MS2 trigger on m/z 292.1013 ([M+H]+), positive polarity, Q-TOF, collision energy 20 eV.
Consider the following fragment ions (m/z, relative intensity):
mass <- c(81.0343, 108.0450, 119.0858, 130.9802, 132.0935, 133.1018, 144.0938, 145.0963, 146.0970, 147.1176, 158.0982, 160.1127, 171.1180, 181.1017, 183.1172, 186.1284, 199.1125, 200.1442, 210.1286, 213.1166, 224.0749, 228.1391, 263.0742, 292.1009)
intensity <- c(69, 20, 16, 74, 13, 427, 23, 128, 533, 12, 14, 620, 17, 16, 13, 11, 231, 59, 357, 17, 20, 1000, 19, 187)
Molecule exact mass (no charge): 291.0929. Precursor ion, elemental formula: C15H18NO3S+. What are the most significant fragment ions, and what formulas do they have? 160.1127 C11H14N+; 146.0970 C10H12N+; 133.1018 C10H13+. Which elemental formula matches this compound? C15H17NO3S. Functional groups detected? sulfonamide; benzene ring; furan. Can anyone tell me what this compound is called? 2-(furan-2-sulfonyl)-5,7-dimethyl-1,2,3,4-tetrahydroisoquinoline. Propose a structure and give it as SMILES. C1Cc2c(C)cc(C)cc2CN1S(=O)(=O)c1ccco1.
